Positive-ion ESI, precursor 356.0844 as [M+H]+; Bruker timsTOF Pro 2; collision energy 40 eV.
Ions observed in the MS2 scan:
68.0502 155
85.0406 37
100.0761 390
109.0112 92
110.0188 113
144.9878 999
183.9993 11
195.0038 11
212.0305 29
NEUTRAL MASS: 355.0757
FORMULA: C15H18ClN3O3S
RDBE: 8
SMILES: COC1CC(c2nnc(C)o2)N(C(=O)C(C)c2ccc(Cl)s2)C1
NAME: 2-(5-chlorothiophen-2-yl)-1-[(2R,4S)-4-methoxy-2-(5-methyl-1,3,4-oxadiazol-2-yl)pyrrolidin-1-yl]propan-1-one
